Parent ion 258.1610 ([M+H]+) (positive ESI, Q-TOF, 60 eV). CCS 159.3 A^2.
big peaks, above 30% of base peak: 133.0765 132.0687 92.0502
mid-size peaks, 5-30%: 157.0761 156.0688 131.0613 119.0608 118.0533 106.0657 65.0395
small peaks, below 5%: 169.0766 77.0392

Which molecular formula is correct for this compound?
C15H19N3O
Structural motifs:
amide, benzene ring, pyrazole
Annotated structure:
CCCCC(=O)Nc1ccccc1-n1ccc(C)n1
